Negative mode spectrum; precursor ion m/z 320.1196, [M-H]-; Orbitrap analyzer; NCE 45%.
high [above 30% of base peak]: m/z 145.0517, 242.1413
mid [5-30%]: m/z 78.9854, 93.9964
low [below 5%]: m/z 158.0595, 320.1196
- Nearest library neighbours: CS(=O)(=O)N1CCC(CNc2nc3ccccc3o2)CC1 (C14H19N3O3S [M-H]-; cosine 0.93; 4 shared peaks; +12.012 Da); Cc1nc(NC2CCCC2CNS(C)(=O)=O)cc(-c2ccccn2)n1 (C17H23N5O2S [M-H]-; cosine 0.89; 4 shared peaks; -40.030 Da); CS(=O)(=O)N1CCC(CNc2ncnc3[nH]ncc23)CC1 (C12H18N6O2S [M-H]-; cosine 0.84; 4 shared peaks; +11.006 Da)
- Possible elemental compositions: C22H15N3 (+0.9 ppm), C9H14F3N9O (-1.4 ppm), C11H17F6N3O (-2.2 ppm), C14H19N5O2S (+2.9 ppm), C10H19N5O7 (-4.9 ppm); 24 CHNOPSFCl formulas within 5 ppm
- Neutral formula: C14H19N5O2S
- Fragment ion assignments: 242.1413 C13H16N5-; 158.0595 C8H6N4-; 145.0517 C7H5N4-; 93.9964 CH4NO2S-; 78.9854 CH3O2S-
- Which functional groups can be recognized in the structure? sulfonamide, pyridine, piperidine, pyrimidine
- Structure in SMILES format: CS(=O)(=O)N1CCC(CNc2ncnc3cnccc23)CC1
